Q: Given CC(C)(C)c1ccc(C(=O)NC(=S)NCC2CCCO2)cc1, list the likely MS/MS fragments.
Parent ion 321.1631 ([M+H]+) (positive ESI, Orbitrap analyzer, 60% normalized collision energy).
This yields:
<pre>
57.070:17%
85.064:2%
91.054:6%
105.070:8%
118.077:3%
122.060:4%
146.072:14%
161.096:100%
178.122:5%
</pre>
